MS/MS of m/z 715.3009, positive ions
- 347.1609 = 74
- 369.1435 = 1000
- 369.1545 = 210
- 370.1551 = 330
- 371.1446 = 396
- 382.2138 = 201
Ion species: [2M+Na]+
What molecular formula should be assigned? C18H23ClN4O
Formula, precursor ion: C36H46Cl2N8NaO2+
Instrument: Bruker timsTOF Pro 2
Collision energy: 20 eV
CCS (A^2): 269.4
